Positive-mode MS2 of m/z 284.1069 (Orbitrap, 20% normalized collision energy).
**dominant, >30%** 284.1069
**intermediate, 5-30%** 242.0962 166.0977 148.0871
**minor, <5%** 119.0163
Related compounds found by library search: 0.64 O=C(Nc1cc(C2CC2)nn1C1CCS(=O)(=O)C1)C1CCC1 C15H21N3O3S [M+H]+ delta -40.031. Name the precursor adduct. [M+H]+. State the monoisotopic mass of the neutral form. 283.0991. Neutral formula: C12H17N3O3S. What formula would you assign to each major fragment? 242.0962 C10H16N3O2S+, 166.0977 C8H12N3O+, 148.0871 C8H10N3+. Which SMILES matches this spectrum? CC(=O)Nc1cc(C2CC2)nn1C1CCS(=O)(=O)C1.
